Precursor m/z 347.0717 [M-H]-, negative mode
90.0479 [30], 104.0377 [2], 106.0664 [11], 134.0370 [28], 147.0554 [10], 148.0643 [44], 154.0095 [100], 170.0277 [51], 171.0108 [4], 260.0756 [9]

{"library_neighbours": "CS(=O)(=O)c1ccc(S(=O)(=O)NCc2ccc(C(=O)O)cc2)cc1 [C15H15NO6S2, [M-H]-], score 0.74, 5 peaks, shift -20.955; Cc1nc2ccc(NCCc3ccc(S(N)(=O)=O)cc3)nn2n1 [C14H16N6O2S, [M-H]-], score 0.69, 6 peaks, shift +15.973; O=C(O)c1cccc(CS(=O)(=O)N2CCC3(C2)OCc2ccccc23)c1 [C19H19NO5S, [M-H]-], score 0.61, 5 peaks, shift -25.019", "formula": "C16H16N2O5S", "smiles": "Cc1cc(S(=O)(=O)N(C)c2ccc(C(N)=O)cc2)ccc1C(=O)O", "instrument": "Bruker timsTOF Pro 2", "collision_energy": "40 eV", "ccs": "169.7"}
